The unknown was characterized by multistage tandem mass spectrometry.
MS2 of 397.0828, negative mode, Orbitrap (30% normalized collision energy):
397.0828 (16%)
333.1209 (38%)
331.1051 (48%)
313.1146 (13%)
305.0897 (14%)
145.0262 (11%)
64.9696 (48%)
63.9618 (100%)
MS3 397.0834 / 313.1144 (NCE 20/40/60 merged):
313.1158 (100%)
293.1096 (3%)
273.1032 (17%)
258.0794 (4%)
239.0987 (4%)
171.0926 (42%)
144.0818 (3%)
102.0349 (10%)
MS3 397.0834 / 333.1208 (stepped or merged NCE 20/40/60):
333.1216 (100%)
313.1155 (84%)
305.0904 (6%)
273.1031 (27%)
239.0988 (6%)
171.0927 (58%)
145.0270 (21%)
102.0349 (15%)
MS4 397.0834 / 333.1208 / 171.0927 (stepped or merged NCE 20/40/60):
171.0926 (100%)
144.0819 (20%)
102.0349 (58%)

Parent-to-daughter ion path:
C18H16F3N2O3S-, minus FHO2S gives C18H15F2N2O-
C18H16F3N2O3S-, minus O2S gives C18H16F3N2O-, minus C7H5F3O gives C11H11N2-
Q: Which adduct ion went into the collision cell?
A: [M-H]-
Q: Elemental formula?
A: C18H17F3N2O3S
Q: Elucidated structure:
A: FC(F)(F)c1ccccc1C(=O)Nc1ccc(N2CCCCS2(=O)=O)cc1
